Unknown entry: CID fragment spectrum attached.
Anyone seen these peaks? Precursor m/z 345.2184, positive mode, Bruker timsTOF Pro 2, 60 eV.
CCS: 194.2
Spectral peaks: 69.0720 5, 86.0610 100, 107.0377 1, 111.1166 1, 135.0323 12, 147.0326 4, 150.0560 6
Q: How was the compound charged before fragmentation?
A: [M+H]+
Q: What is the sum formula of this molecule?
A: C20H28N2O3
Q: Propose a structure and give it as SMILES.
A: COc1cc(C#N)ccc1OCCCC(=O)NC1CCCC(C)C1C
